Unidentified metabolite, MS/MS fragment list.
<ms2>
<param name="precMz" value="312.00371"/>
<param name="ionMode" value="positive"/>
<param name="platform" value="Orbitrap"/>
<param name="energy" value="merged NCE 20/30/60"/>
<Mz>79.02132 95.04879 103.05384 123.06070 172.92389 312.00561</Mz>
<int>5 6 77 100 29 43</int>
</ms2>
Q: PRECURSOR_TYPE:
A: [M+H]+
Q: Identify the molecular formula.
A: C13H11BrFNO2
Q: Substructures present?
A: amide, benzene ring, furan, aryl fluoride, aryl bromide
Q: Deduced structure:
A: O=C(NCCc1ccc(F)cc1)c1ccc(Br)o1
